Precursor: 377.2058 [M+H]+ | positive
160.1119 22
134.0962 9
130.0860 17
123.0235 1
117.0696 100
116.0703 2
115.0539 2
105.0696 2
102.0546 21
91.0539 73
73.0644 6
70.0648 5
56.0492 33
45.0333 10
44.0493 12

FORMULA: C20H28N2O5
DIAGNOSTIC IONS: 91.0539 = benzyl/tropylium; 70.0648 = pyrrolinium (proline/pyrrolidine immonium)
GROUPS: carboxylic acid; ester; amide; secondary amine; benzene ring; pyrrolidine
SMILES: CCOC(=O)C(CCc1ccccc1)NC(C)C(=O)N1CCCC1C(=O)O
NAME: enalapril
INSTRUMENT: Orbitrap ID-X
COLLISION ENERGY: NCE 60
